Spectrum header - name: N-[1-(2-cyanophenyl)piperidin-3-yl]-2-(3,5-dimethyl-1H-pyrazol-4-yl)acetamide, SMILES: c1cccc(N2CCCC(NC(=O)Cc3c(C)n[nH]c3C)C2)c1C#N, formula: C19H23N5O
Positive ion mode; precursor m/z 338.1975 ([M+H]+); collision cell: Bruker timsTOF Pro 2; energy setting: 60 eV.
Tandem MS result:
109.0765 100
129.0456 33
131.0613 13
157.0776 13
167.0735 18
168.0803 17
169.0782 17
185.1081 13
